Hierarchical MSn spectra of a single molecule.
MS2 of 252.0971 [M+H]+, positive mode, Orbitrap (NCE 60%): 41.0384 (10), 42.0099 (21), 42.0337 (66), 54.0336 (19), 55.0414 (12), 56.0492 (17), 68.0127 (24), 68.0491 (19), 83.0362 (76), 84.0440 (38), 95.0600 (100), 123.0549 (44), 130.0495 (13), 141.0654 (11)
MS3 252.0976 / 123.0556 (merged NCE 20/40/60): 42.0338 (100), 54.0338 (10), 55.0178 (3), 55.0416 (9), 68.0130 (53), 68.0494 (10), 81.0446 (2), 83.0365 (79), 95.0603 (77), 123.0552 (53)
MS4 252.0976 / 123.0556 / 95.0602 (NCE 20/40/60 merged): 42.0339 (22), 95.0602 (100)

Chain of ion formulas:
C11H14N3O4+, minus C5H7NO3 gives C6H7N2O+, minus CO gives C5H7N2+
Elemental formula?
C11H13N3O4
Candidate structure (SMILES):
c1(=O)cc(C)[nH]nc1COC(=O)C1CNC(=O)C1
Name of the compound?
(6-methyl-4-oxo-1,4-dihydropyridazin-3-yl)methyl 5-oxopyrrolidine-3-carboxylate
